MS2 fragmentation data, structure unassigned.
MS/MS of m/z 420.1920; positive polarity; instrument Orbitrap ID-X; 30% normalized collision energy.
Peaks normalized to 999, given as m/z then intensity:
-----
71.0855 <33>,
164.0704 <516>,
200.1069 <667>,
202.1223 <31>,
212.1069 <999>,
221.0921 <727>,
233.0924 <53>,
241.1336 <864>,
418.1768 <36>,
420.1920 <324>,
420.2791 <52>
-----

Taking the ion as [M+H]+, the neutral mass is 420.1920 - 1.0073 = 419.1847 Da.
Neutral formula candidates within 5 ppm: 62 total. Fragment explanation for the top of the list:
C24H25N3O4 +0.5 ppm, 100%
C17H25N9O2S -1.1 ppm, 100%
C21H26FN3O5 -2.2 ppm, 100%
Coverage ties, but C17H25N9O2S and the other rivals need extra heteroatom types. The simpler C24H25N3O4 is right (+0.5 ppm; RDBE 14).
MS2 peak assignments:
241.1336 C15H17N2O+, loss of C9H9NO3
221.0921 C11H13N2O3+, loss of C13H13NO
212.1069 C14H14NO+, loss of C10H12N2O3
200.1069 C13H14NO+, loss of C11H12N2O3
164.0704 C9H10NO2+, loss of C15H16N2O2
Putative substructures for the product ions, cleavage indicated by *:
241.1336 *CN1CCc2[nH]c3c(C)cc(C)cc3c(=O)c2C1
212.1069 *CCc1[nH]c2c(C)cc(C)cc2c(=O)c1C*
These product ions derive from Cc1cc(C)c2[nH]c3c(c(=O)c2c1)CN(CC(=O)Nc1ccc2c(c1)OCCO2)CC3, molecular formula C24H25N3O4.
Isomers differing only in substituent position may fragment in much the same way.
